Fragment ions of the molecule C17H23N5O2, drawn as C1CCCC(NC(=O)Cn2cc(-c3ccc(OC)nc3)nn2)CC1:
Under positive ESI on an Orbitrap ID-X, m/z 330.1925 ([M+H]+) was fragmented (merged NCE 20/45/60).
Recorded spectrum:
abundant (>30%): 133.0393; 148.0630; 330.1925 [C17H24N5O2+] | less abundant (5-30%): 55.0540 [C4H7+]; 58.0285 [C2H4NO+]; 60.0442 [C2H6NO+]; 95.0852 [C7H11+]; 122.0598; 137.0708; 147.0552; 161.0709; 206.0925
